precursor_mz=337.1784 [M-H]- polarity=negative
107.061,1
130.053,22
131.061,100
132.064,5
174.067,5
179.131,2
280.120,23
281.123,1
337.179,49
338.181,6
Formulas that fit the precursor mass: C18H22N6O (+0.5 ppm), C13H22F4N6 (+4.3 ppm), C20H28F2S (-6.8 ppm), C13H28FN4O3P (-7.8 ppm), C15H32ClN2O2P (-9.8 ppm); 35 CHNOPSFCl formulas within 10 ppm. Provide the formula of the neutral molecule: C18H22N6O. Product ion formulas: 280.120 C15H14N5O-; 174.067 C9H8N3O-; 131.061 C8H7N2-; 130.053 C8H6N2-. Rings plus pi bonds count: 11. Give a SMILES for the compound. CN1CC(NC(=O)Cc2ccc3[nH]ncc3c2)C(c2cncn2C)C1. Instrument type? Bruker timsTOF Pro 2. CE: 40 eV. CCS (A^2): 182.6.
